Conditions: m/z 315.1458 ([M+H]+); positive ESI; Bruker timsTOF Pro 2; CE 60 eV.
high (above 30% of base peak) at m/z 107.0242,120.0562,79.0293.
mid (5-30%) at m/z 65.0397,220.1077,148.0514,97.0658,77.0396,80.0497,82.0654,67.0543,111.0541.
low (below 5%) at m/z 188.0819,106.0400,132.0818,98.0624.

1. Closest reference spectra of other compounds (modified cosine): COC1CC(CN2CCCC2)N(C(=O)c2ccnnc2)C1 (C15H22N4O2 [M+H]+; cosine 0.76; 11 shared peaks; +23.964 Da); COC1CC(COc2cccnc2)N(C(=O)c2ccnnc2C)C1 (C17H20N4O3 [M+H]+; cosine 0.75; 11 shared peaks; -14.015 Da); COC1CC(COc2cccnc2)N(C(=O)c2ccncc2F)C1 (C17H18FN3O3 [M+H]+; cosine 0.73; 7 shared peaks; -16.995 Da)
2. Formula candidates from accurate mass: C13H19FN4O4 (-1.6 ppm), C16H18N4O3 (+2.0 ppm), C14H20F2N4S (+2.7 ppm); 41 CHNOPSFCl formulas within 10 ppm
3. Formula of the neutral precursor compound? C16H18N4O3
4. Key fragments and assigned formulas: 220.1077 C11H14N3O2+; 148.0514 C7H6N3O+; 120.0562 C6H6N3+; 107.0242 C5H3N2O+; 97.0658 C6H9O+; 80.0497 C5H6N+; 79.0293 C4H3N2+; 65.0397 C5H5+
5. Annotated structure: COC1CC(COc2cccnc2)N(C(=O)c2ccnnc2)C1
